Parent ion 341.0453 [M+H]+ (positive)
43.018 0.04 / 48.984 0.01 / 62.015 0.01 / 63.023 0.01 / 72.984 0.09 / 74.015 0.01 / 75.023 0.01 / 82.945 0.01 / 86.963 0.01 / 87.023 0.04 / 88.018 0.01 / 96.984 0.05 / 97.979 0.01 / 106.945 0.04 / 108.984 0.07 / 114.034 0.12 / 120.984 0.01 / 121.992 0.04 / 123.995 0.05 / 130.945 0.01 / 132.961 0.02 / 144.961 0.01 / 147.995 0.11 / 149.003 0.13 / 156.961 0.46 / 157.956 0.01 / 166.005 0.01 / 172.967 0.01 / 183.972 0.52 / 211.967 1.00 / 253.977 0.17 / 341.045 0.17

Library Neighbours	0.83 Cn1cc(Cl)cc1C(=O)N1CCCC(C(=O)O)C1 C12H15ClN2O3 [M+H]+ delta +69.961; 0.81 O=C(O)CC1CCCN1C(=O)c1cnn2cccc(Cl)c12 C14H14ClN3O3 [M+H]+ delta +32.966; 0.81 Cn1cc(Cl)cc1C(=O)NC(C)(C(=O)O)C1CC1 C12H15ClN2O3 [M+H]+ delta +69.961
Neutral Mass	340.0381
Formula	C15H14Cl2N2O3
Fragments	253.977 C11H6Cl2NO2+, 211.967 C9H4Cl2NO+, 183.972 C8H4Cl2N+
Groups	amide; benzene ring; morpholine; aryl chloride
Smiles	Cc1onc(-c2c(Cl)cccc2Cl)c1C(=O)N1CCOCC1
Name	[3-(2,6-Dichloro-phenyl)-5-methyl-isoxazol-4-yl]-morpholin-4-yl-methanone
Instrument	Orbitrap ID-X, MSn scans merged into one pseudo-MS2
Collision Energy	stepped or merged NCE 20/30/40/60
